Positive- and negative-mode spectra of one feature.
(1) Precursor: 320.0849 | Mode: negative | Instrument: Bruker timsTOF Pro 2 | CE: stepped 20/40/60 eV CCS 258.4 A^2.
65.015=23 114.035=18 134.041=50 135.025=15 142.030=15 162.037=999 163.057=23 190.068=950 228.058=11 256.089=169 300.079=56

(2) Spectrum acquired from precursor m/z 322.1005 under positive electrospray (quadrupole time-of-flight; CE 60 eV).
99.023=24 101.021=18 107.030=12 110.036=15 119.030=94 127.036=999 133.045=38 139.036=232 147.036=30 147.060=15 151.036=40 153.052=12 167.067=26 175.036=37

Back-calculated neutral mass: 321.0922 from 320.0849 as [M-H]-; 321.0932 from 322.1005 as [M+H]+.
formula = C15H13F2N3O3
fragments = from the [M-H]- precursor, 300.079 C15H11FN3O3-, 256.089 C14H11FN3O-, 190.068 C11H9FNO-, 162.037 C9H5FNO-
smiles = C1CC(C(=O)Nc2cc(C(=O)O)[nH]n2)(c2c(F)cccc2F)C1
